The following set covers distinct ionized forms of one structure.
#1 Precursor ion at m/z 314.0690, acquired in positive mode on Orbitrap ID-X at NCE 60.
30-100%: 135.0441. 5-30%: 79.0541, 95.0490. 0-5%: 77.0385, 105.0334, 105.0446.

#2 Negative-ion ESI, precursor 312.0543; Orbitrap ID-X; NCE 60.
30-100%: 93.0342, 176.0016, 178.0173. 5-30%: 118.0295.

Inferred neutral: 313.0617 from 314.0690 as [M+H]+, 313.0616 from 312.0543 as [M-H]-
FORMULA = C16H12ClN3O2
FRAGMENTS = from the [M+H]+ precursor, 135.0441 C8H7O2+; 105.0334 C7H5O+; 95.0490 C6H7O+; 79.0541 C6H7+
NAME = MBCQ
SMILES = Clc1ccc2ncnc(NCc3ccc4c(c3)OCO4)c2c1
